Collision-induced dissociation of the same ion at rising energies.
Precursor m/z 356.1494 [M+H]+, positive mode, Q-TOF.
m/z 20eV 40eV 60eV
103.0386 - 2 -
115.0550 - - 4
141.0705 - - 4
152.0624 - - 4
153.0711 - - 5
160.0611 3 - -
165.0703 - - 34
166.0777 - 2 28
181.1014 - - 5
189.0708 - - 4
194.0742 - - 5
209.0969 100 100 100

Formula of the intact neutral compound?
C20H21NO5
What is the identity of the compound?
2-({[4-(2,3-dihydro-1-benzofuran-5-yl)phenyl]methyl}carbamoyl)-2-methoxy-2-methylacetic acid
Give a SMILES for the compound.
COC(C)(C(=O)O)C(=O)NCc1ccc(-c2ccc3c(c2)CCO3)cc1
